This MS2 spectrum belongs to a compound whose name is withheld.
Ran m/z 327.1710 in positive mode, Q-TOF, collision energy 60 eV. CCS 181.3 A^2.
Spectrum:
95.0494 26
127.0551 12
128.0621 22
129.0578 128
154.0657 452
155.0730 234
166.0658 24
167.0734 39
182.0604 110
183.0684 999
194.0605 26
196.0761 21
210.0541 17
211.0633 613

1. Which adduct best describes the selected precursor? [M+H]+
2. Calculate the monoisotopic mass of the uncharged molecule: 326.1630
3. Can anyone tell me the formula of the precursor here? C19H23N2O3+
4. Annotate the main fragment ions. 211.0633 C13H9NO2+, 183.0684 C12H9NO+, 155.0730 C11H9N+, 154.0657 C11H8N+, 129.0578 C9H7N+
5. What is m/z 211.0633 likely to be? C13H9NO2+
6. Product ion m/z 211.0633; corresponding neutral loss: C6H14NO
7. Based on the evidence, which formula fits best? C19H22N2O3
8. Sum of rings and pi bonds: 10
9. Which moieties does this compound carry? amide; alcohol; methoxy; aniline nitrogen; benzene ring
10. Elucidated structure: COc1ccccc1Nc1ccccc1C(=O)NC1CC(CO)C1
